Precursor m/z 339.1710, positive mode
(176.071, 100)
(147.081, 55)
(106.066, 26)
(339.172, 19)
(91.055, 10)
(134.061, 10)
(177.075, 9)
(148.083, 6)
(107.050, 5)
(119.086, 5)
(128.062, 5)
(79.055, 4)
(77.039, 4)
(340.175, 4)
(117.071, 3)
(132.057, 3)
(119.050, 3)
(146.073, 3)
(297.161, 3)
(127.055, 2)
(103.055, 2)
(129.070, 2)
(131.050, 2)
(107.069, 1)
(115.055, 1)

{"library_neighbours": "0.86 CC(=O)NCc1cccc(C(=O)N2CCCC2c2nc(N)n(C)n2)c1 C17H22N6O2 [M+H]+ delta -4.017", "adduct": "[M+H]+", "neutral_mass": "338.1630", "candidate_formulas": "C13H22N8OS (0.0 ppm), C20H22N2O3 (+2.0 ppm), C14H24F2N2O5 (-4.7 ppm), C14H23N6O2P (+5.1 ppm), C20H25ClF2 (+7.2 ppm); 46 CHNOPSFCl formulas within 10 ppm", "formula": "C20H22N2O3", "fragments": "176.071 C10H10NO2+, 147.081 C10H11O+, 134.061 C8H8NO+, 128.062 C10H8+, 119.086 C9H11+, 107.050 C7H7O+, 106.066 C7H8N+, 91.055 C7H7+", "rdbe": "11", "smiles": "CC(=O)NCc1cccc(C(=O)NCCc2ccc3c(c2)CCO3)c1", "instrument": "Bruker timsTOF Pro 2", "collision_energy": "20/40/60 eV combined", "ccs": "180.9"}
